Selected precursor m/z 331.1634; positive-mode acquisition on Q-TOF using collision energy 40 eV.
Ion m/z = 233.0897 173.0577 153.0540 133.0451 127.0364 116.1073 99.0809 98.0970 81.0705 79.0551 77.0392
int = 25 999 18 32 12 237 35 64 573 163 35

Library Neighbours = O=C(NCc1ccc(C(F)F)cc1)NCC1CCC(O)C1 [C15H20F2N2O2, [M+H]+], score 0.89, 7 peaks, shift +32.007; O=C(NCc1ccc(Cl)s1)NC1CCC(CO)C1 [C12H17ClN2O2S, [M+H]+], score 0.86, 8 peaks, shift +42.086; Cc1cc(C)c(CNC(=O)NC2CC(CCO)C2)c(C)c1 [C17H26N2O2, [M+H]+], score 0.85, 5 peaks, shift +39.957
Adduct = [M+H]+
Candidate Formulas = C16H21F3N2O2 (+1.9 ppm), C18H28ClFS (-7.0 ppm), C11H24F2N4O3S (+7.3 ppm), C15H27N2O2PS (+9.2 ppm), C12H17F3N8 (+10.0 ppm); 46 CHNOPSFCl formulas within 10 ppm
Formula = C16H21F3N2O2
Fragments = 173.0577 C9H8F3+, 133.0451 C9H6F+, 116.1073 C6H14NO+, 99.0809 C6H11O+, 98.0970 C6H12N+, 81.0705 C6H9+
Groups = alcohol; urea; benzene ring; trifluoromethyl
Name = 3-[(1S,3R)-3-(hydroxymethyl)cyclopentyl]-1-{[2-methyl-4-(trifluoromethyl)phenyl]methyl}urea
Smiles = Cc1cc(C(F)(F)F)ccc1CNC(=O)NC1CCC(CO)C1
